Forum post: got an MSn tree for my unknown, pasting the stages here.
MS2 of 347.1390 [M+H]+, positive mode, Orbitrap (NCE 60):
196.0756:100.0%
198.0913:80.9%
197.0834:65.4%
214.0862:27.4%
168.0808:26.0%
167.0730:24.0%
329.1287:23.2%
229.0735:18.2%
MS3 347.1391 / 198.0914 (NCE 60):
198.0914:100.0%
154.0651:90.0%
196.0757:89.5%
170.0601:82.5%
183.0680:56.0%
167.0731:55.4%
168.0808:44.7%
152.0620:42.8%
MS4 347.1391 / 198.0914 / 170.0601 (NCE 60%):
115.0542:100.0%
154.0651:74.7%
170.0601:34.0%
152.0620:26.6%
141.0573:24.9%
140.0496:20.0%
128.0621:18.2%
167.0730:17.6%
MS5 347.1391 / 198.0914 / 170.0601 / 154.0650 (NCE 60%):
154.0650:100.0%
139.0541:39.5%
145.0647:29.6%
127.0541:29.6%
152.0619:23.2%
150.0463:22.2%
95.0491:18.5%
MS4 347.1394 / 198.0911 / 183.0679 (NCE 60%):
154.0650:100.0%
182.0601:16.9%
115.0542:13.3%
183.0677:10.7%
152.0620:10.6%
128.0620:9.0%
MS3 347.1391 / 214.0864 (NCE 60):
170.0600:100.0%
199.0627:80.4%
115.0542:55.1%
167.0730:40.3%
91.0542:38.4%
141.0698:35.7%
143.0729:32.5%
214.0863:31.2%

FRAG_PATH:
C21H19N2O3+, minus C8H7NO2 gives C13H12NO+, minus C2H4 gives C11H8NO+, minus O gives C11H8N+
C21H19N2O3+, minus C8H7NO2 gives C13H12NO+, minus CH3 gives C12H9NO+
1. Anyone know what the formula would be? C21H18N2O3
2. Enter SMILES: Oc1cccc(C)c1NC(=O)c1cncc(-c2ccc3c(c2)CCO3)c1
